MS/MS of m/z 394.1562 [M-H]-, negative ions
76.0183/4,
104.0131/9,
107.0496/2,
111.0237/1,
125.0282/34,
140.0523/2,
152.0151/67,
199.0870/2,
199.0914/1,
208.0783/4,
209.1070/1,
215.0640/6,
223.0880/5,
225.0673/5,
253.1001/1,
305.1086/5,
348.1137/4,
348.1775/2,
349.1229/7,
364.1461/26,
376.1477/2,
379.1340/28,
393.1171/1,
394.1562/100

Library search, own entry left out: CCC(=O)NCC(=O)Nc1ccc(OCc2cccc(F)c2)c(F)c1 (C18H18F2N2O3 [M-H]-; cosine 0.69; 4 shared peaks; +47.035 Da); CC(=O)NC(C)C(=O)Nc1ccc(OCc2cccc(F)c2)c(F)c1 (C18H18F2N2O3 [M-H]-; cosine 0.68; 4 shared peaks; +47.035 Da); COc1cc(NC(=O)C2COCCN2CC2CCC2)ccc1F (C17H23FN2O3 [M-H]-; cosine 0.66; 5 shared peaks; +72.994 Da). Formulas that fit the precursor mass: C17H25N5O4S (+1.9 ppm), C22H22FN3O3 (-2.6 ppm), C22H25N3O2S (-8.3 ppm), C15H30F4NO2PS (-9.2 ppm); 99 CHNOPSFCl formulas within 10 ppm. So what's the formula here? C22H22FN3O3. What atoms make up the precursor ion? C22H21FN3O3-. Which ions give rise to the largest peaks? 379.1340 C21H18FN3O3-; 364.1461 C21H19FN3O2-; 348.1137 C20H15FN3O2-; 225.0673 C13H9N2O2-; 223.0880 C14H11N2O-; 152.0151 C7H3FNO2-; 125.0282 C6H4FNO-; 104.0131 C6H2NO-. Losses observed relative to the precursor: CH3 (a methyl radical) to 379.1340; CH2O (formaldehyde) to 364.1461. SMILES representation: COc1ccc(NC(=O)C2CCOC2c2ccnn2Cc2ccccc2)cc1F. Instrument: Bruker timsTOF Pro 2. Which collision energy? 20/40/60 eV combined. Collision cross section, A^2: 205.3.
